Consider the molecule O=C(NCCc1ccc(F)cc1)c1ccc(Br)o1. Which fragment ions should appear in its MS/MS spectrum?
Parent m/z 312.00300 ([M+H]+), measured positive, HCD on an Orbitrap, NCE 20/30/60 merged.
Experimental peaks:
# M/Z	RA
123.06070	100
103.05384	77
312.00561	43
172.92389	29
95.04879	6
